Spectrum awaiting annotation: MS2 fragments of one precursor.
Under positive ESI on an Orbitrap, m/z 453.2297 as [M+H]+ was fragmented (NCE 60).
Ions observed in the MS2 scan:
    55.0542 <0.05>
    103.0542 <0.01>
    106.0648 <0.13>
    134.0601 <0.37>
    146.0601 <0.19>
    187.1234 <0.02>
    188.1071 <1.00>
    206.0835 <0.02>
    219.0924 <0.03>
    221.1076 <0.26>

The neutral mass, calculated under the [M+H]+ assumption, is 453.2297 - 1.0073 = 452.2224 Da.
Q: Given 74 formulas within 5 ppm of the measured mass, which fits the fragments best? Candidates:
C25H29FN4O3 +0.1 ppm, 100%
C26H33N2O3P -1.0 ppm, 100%
C28H28N4O2 +2.6 ppm, 100%
Equal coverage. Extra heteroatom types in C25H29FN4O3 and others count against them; C28H28N4O2 stands (+2.6 ppm, RDBE 17).
Identify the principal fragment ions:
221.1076 C15H13N2+, loss of C13H16N2O2
188.1071 C12H14NO+, loss of C16H15N3O
146.0601 C9H8NO+, loss of C19H21N3O
134.0601 C8H8NO+, loss of C20H21N3O
106.0648 C7H8N+, loss of C21H21N3O2
55.0542 C4H7+, loss of C24H22N4O2
Proposed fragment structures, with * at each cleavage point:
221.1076 *C(Cc1ccccc1)c1nc2ccccc2[nH]1
188.1071 *C(C(C)C)N1Cc2ccccc2C1=O
134.0601 *N1Cc2ccccc2C1=O
55.0542 *C(*)C(C)C
What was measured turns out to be CC(C)C(C(=O)NC(Cc1ccccc1)c1nc2ccccc2[nH]1)N1Cc2ccccc2C1=O, i.e. C28H28N4O2.
